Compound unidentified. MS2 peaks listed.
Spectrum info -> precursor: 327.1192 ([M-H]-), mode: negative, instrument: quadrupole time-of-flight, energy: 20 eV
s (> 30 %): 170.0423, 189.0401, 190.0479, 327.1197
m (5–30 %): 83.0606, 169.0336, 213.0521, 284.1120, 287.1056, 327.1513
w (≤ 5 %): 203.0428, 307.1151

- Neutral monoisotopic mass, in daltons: 328.1259
- Give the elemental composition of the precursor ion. C13H14F3N6O-
- Which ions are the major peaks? 287.1056 C13H12FN6O-, 213.0521 C9H5N6O-, 170.0423 C8H6F2NO-
- Label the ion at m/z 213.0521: C9H5N6O-
- Which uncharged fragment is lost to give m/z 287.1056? F2H2
- Empirical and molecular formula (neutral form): C13H15F3N6O
- Rings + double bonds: 8
- What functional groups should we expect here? trifluoromethyl
- Any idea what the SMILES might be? C(CC)n1nnnc1Cn1nc(C2CC2)cc(C(F)(F)F)c1=O
